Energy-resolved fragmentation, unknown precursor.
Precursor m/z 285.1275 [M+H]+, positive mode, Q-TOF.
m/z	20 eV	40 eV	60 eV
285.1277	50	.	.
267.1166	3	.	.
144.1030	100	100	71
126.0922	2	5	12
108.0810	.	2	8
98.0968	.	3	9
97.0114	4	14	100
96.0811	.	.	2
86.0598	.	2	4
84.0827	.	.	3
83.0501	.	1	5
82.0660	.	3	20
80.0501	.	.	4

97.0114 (C5H5S+) becomes the base peak at high energy, while 144.1030 (C7H14NO2+) holds that role at low energy.
FRAGMENTS: 144.1030 C7H14NO2+, 126.0922 C7H12NO+, 97.0114 C5H5S+, 82.0660 C5H8N+
FORMULA: C13H20N2O3S
SMILES: CC(C(=O)NCc1cccs1)N1CC(O)CC1CO
NAME: 2-[(2S,4S)-4-hydroxy-2-(hydroxymethyl)pyrrolidin-1-yl]-N-[(thiophen-2-yl)methyl]propanamide
